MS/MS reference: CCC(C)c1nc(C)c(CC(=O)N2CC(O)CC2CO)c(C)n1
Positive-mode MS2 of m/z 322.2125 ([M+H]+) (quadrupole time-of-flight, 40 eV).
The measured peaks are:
moz: [177.1397, 205.1343, 322.2139, 149.1081, 223.1453, 150.1156, 304.2029, 163.1242, 118.0871, 100.0763, 179.1539, 176.0950, 94.0657, 292.1664, 96.0815, 121.0764]
int: [100, 70, 65, 17, 16, 16, 9, 7, 6, 5, 4, 4, 4, 3, 3, 3]
annotation: ["C11H17N2+", "C12H17N2O+", "C17H28N3O3+", "C9H13N2+", null, "C9H14N2+", "C17H26N3O2+", "C10H15N2+", "C5H12NO2+", "C5H10NO+", "C11H19N2+", "C10H12N2O+", "C6H8N+", "C15H22N3O3+", "C6H10N+", "C7H9N2+"]
